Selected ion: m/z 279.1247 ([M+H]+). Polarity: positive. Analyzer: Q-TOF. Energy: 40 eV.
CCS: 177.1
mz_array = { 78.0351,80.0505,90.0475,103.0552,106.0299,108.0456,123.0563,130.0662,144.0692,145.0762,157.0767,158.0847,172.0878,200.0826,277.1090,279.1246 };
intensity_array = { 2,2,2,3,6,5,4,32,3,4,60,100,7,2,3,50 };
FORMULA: C16H14N4O
SMILES: c1nccn1-c1ccc(CNC(=O)c2cccnc2)cc1
